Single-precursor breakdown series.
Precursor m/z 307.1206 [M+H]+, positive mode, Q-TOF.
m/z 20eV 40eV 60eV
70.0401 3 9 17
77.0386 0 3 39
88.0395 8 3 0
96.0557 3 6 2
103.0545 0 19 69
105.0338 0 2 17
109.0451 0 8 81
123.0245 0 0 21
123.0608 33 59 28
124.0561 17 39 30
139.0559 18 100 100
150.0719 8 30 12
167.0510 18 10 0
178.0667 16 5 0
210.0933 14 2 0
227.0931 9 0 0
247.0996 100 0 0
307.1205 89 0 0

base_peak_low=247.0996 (C12H12FN4O+); base_peak_high=139.0559 (C8H8FO+)
Formula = C14H15FN4O3
Smiles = COC(=O)C(NC(=O)C(C)n1cncn1)c1ccccc1F
